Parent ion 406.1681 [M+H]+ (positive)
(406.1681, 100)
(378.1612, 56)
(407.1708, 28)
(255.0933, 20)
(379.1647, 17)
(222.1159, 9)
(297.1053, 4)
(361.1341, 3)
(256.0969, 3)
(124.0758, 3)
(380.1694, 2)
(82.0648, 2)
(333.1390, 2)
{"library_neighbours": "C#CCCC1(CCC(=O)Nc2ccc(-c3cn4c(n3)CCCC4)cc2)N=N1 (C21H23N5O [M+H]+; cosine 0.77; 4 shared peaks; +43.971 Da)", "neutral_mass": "405.1601", "formula": "C22H20FN5O2", "smiles": "O=C(CCCCc1c[nH]nn1)Nc1ccc(Oc2ccc(F)cc2)c2ccncc12", "instrument": "Bruker timsTOF Pro 2", "collision_energy": "20 eV", "ccs": "197.6"}
